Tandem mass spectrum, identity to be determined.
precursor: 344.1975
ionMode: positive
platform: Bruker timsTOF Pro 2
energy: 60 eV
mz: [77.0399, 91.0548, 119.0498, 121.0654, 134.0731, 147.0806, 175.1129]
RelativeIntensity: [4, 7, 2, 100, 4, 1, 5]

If [M+H]+ is correct, the neutral compound is 344.1975 - 1.0073 = 343.1902 Da.
Elemental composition C19H25N3O3 (+1.8 ppm, RDBE 9), picked from 40 formulas within 10 ppm.
Observed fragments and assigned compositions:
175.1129 C12H15O+, loss of C7H11N3O2
134.0731 C7H8N3+, loss of C12H18O3
121.0654 C8H9O+, loss of C11H17N3O2
91.0548 C7H7+, loss of C12H19N3O3
77.0399 C6H5+, loss of C13H21N3O3; phenyl
Solution: N-(2-{5-[1-(4-methoxyphenyl)cyclopentyl]-1,2,4-oxadiazol-3-yl}propan-2-yl)acetamide (C19H25N3O3), SMILES C1(c2ccc(OC)cc2)(c2nc(C(C)(C)NC(C)=O)no2)CCCC1.
